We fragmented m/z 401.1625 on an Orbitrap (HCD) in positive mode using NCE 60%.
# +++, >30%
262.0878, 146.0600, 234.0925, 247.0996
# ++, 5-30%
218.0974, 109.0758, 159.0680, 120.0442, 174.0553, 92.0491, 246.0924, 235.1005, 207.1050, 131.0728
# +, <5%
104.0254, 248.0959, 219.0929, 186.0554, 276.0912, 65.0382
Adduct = [M+H]+
Candidate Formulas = C21H17FN8 (-2.0 ppm), C16H26ClN6O2P (+2.2 ppm), C16H28F3N2O2PS (-2.2 ppm), C23H20N4O3 (+4.2 ppm), C14H23F3N4O6 (-4.4 ppm); 65 CHNOPSFCl formulas within 5 ppm
Formula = C23H20N4O3
Precursor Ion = C23H21N4O3+
Fragments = 262.0878 C17H12NO2+; 246.0924 C17H12NO+; 218.0974 C16H12N+; 159.0680 C10H9NO+; 146.0600 C9H8NO+
Groups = phenol, nitro, benzene ring, pyridine
Smiles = Cc1ccnc(NC(c2ccccc2[N+](=O)[O-])c2ccc3ccc(C)nc3c2O)c1
Name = BoNT-IN-1
